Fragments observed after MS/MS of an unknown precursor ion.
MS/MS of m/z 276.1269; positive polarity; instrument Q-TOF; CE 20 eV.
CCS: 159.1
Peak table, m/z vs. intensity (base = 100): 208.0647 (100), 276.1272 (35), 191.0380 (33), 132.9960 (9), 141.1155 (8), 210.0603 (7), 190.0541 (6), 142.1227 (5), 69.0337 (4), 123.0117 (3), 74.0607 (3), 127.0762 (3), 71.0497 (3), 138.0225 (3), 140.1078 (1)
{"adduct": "[M+H]+", "formula": "C12H21NO4S", "smiles": "CC(C(=O)NC1CCCC1)S(=O)(=O)C1CCOC1", "name": "N-cyclopentyl-2-(oxolane-3-sulfonyl)propanamide"}
